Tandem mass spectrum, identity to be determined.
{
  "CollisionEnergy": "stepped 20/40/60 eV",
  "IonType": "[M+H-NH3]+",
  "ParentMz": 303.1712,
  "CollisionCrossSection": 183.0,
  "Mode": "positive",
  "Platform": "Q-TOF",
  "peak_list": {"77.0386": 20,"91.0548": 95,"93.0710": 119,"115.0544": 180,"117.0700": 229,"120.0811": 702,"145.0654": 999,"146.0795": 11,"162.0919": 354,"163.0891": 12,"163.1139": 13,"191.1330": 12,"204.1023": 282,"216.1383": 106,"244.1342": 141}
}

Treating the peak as [M+H-NH3]+ leaves a neutral of 303.1712 + 16.0193 = 319.1905 Da.
Mass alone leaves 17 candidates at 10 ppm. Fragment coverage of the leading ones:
C10H25N9OS +0.6 ppm, 61%
C17H25N3O3 +2.8 ppm, 99%
C11H26N7O2P +6.0 ppm, 63%
C10H22FN9O2 +7.6 ppm, 64%
Going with C17H25N3O3 here - most fragments fit it, +2.8 ppm off, RDBE 7.
Assigned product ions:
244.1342 C15H18NO2+, loss of C2H5NO
204.1023 C12H14NO2+, loss of C5H9NO
162.0919 C10H12NO+, loss of C7H11NO2
145.0654 C10H9O+, loss of C7H14N2O2
120.0811 C8H10N+, loss of C9H13NO3
117.0700 C9H9+, loss of C8H14N2O3
115.0544 C9H7+, loss of C8H16N2O3
Portions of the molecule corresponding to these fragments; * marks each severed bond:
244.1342 *C(=O)C(NC(=O)CC(*)c1ccc(C)cc1)C(C)C
204.1023 *C(=O)CC(NC(C)=O)c1ccc(C)cc1
162.0919 *C(NC(C)=O)c1ccc(C)cc1
145.0654 *C(=O)CC(*)c1ccc(C)cc1
Taken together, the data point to CC(=O)NC(CC(=O)NC(C(N)=O)C(C)C)c1ccc(C)cc1 (C17H25N3O3).
Can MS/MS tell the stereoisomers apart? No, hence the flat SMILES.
